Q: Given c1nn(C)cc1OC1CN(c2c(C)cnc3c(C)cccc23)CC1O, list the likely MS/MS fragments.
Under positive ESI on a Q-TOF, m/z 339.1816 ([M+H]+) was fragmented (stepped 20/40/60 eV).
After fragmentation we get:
strong (>30%): 170.0844 [C11H10N2+] 185.1078 [C12H13N2+] 225.1391 [C15H17N2+] 339.1823 [C19H23N4O2+]
medium (5-30%): 157.0888 [C11H11N+] 183.0922 [C12H11N2+] 197.1075 [C13H13N2+]
weak (<5%): 143.0732 [C10H9N+] 158.0956 [C11H12N+] 169.0764 [C11H9N2+] 182.0896 195.0928 [C13H11N2+] 196.1018 [C13H12N2+] 198.1166 [C13H14N2+] 209.1088 [C14H13N2+] 210.1148 [C14H14N2+] 241.1333 [C15H17N2O+]
